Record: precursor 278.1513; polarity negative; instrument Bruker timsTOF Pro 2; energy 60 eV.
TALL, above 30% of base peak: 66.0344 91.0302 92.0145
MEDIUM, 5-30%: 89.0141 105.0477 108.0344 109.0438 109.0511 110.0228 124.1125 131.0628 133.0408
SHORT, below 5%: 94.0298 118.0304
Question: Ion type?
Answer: [M-H]-
Question: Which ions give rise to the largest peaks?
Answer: 133.0408 C7H5N2O-; 131.0628 C8H7N2-; 124.1125 C8H14N-; 108.0344 C5H4N2O-; 105.0477 C6H5N2-; 92.0145 C5H2NO-; 91.0302 C5H3N2-; 66.0344 C4H4N-
Question: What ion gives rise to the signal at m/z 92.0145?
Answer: C5H2NO-
Question: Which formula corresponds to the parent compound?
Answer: C14H21N3O3
Question: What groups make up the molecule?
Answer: amide, morpholine
Question: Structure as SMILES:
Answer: CC(C)(C)C1CN(C(=O)c2ccc(C(N)=O)[nH]2)CCO1
